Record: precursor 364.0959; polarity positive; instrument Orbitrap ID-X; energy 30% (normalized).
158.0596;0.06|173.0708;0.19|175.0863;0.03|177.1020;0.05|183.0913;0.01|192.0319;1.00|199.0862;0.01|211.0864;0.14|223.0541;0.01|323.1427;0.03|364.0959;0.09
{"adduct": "[M+H]+", "neutral_mass": "363.0887", "formula": "C19H14ClN5O", "rdbe": "15", "groups": "nitrile; benzene ring; pyridine; aryl chloride", "smiles": "c1ccccc1-c1ccc(=O)n(C2CN(c3ncc(C#N)cc3Cl)C2)n1"}
